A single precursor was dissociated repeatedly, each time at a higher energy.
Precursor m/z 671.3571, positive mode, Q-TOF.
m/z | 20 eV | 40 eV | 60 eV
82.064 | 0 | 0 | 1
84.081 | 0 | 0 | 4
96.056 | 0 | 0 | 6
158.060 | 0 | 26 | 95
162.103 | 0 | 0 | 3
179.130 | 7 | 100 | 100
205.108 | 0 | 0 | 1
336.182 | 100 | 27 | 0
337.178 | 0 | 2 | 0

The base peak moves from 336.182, C19H22N5O+, at the lowest energy to 179.130, C9H15N4+, at the highest.
Adduct: [2M+H]+
Fragments: 336.182 C19H22N5O+; 179.130 C9H15N4+; 158.060 C10H8NO+
Formula: C19H21N5O
Smiles: Cc1[nH]c2ccccc2c1C(=O)N1CCC(Nc2cccnn2)CC1
